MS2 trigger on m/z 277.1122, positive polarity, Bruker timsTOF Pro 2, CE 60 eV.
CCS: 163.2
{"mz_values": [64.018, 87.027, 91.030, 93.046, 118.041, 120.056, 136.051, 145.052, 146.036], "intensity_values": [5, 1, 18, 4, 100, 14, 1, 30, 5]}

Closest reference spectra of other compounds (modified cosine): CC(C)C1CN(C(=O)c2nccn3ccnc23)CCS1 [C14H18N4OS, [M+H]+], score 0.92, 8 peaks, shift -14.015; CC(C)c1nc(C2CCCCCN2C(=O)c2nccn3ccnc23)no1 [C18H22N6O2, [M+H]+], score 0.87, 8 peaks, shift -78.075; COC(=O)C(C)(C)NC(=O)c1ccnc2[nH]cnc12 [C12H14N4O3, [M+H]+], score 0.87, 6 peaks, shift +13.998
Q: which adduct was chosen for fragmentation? [M+H]+
Which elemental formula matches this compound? C13H16N4OS
Which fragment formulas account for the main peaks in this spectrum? 146.036 C7H4N3O+, 145.052 C7H5N4+, 120.056 C6H6N3+, 118.041 C6H4N3+, 64.018 C4H2N+
Please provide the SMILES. CC1SCCN(C(=O)c2nccn3ccnc23)C1C
